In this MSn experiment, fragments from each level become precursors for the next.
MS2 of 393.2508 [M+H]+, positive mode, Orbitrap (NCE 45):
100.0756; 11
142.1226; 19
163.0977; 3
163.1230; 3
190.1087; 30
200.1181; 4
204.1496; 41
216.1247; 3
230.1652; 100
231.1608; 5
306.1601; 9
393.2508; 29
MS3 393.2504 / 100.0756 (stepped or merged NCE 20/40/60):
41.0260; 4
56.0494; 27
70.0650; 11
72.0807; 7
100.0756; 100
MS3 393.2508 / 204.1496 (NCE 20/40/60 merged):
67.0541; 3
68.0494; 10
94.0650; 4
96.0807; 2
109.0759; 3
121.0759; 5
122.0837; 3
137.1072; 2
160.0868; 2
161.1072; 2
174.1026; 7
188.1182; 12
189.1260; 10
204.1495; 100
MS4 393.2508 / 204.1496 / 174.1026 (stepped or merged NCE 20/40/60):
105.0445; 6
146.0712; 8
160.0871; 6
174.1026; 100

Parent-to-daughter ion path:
C21H29N8+, minus C9H11N5 gives C12H18N3+, minus C2H6 gives C10H12N3+
Q: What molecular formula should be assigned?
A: C21H28N8
Q: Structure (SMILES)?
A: CCc1c(C)nc(C2CC2)nc1N1CCN(c2c(C)c(C)nc3ncnn23)CC1
